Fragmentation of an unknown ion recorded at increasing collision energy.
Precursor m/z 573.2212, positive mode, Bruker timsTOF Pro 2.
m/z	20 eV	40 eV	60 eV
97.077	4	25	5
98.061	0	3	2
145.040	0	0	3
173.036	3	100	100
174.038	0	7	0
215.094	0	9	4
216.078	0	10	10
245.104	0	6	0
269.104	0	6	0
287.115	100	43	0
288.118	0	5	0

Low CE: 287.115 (C14H15N4O3+) most intense. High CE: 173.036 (C9H5N2O2+) most intense.
{"adduct": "[2M+H]+", "fragments": "287.115 C14H15N4O3+; 216.078 C11H10N3O2+; 173.036 C9H5N2O2+; 97.077 C5H9N2+", "formula": "C14H14N4O3", "smiles": "O=C1CCN(C(=O)c2ccc(-c3ncon3)cc2)CCN1"}
